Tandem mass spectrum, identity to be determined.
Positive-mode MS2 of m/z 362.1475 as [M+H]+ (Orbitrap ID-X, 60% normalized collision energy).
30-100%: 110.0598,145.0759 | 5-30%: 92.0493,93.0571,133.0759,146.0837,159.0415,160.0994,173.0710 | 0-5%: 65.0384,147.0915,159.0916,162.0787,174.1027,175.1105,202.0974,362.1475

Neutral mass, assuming [M+H]+: 362.1475 - 1.0073 = 361.1402 Da.
Considering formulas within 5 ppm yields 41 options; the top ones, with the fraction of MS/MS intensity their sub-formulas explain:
C19H18F3N3O +0.1 ppm, 100%
C17H15N9O +0.7 ppm, 100%
C14H16FN9O2 -2.4 ppm, 100%
C16H19F4N3O2 -3.1 ppm, 100%
C15H20N7O2P -3.8 ppm, 100%
The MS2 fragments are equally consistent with C19H18F3N3O and with C17H15N9O; C19H18F3N3O is the formula (+0.1 ppm, RDBE 11).
Subformula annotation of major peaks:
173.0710 C10H9N2O+, loss of C9H10F3N
159.0415 C8H6F3+, loss of C11H13N3O
146.0837 C9H10N2+, loss of C10H9F3NO
145.0759 C9H9N2+, loss of C10H10F3NO
133.0759 C8H9N2+, loss of C11H10F3NO
Hence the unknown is Cc1ccn2c(C(=O)N(C)Cc3cccc(C(F)(F)F)c3)c(C)nc2c1, corresponding to C19H18F3N3O.
